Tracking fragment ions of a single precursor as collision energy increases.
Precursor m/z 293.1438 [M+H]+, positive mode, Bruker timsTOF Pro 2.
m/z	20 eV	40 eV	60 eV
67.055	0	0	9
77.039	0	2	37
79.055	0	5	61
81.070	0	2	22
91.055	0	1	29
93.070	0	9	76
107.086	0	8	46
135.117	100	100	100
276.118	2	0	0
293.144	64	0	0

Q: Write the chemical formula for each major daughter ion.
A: 135.117 C10H15+; 107.086 C8H11+; 93.070 C7H9+; 81.070 C6H9+; 79.055 C6H7+
Q: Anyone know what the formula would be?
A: C14H20N4OS
Q: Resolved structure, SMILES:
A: C1C2CC3CC(C2)CC1(NC(=O)CSc1nnc[nH]1)C3
